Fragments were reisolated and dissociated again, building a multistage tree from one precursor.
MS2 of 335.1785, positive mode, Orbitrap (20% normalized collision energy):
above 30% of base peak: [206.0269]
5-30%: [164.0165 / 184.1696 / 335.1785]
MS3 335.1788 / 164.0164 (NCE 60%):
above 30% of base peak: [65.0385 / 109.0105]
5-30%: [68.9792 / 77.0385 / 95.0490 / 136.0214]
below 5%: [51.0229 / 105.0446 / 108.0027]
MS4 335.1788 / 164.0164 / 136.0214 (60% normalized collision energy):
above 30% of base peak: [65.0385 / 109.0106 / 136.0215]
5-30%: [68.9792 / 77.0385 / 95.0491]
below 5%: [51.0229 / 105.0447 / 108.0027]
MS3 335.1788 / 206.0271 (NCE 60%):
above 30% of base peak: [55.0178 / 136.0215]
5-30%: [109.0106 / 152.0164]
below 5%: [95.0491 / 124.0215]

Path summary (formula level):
C18H27N2O2S+, minus C10H21NO gives C8H6NOS+, minus CO gives C7H6NS+
C18H27N2O2S+, minus C8H19N gives C10H8NO2S+
Q: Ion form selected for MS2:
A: [M+H]+
Q: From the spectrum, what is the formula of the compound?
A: C18H26N2O2S
Q: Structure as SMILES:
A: CCCCN(CCCC)C(=O)CCn1c(=O)sc2ccccc21
